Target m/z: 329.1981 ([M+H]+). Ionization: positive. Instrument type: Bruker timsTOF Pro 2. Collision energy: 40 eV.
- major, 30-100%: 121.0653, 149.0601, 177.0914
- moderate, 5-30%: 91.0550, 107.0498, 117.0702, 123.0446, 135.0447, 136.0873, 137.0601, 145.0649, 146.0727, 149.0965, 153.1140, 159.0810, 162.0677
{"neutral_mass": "328.1899", "candidate_formulas": "C12H30Cl2N6 (-0.2 ppm), C18H24N4O2 (+2.7 ppm), C12H26F2N4O4 (-4.2 ppm), C15H28ClF3N2 (+4.6 ppm); 29 CHNOPSFCl formulas within 10 ppm", "formula": "C18H24N4O2", "fragments": "177.0914 C11H13O2+; 153.1140 C7H13N4+; 149.0965 C10H13O+; 149.0601 C9H9O2+; 121.0653 C8H9O+", "smiles": "COc1ccc2c(c1)C(NCc1ccnc(N(C)C)n1)CCCO2"}
